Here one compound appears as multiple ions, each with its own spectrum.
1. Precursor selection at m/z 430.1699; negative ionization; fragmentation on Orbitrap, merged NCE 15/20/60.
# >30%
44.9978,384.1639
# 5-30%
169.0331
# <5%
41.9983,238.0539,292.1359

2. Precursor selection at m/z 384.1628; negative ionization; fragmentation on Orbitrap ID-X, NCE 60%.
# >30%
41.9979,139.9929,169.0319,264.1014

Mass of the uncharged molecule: 385.1717 from 430.1699 as [M+HCOO]-; 385.1701 from 384.1628 as [M-H]-.
1. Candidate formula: C22H27NO3S
2. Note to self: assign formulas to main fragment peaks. from the [M+HCOO]- precursor, 384.1639 C22H26NO3S-, 238.0539 C11H12NO3S-, 169.0331 C8H9O2S-
3. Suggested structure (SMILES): CCS(=O)(=O)c1ccc(C(C)NC(=O)C2(c3cccc(C)c3)CCC2)cc1
